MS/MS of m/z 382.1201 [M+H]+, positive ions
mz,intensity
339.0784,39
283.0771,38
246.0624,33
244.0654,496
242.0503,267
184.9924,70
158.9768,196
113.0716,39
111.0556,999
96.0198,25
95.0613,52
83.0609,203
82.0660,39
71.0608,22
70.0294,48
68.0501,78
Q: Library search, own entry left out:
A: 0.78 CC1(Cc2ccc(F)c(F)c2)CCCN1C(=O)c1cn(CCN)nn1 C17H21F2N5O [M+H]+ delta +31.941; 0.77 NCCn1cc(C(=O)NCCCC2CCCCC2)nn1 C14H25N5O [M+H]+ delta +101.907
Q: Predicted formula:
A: C17H21Cl2N5O
Q: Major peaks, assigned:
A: 244.0654 C12H16Cl2N+; 242.0503 C12H14Cl2N+; 158.9768 C7H5Cl2+
Q: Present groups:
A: amide; primary amine; benzene ring; piperidine; aryl chloride
Q: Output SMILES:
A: NCCn1cc(C(=O)N2CCC(Cc3cc(Cl)ccc3Cl)CC2)nn1
Q: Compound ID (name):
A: 2-(4-{4-[(2,5-dichlorophenyl)methyl]piperidine-1-carbonyl}-1H-1,2,3-triazol-1-yl)ethan-1-amine
Q: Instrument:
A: Bruker timsTOF Pro 2
Q: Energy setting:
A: 40 eV
Q: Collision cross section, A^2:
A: 194.9
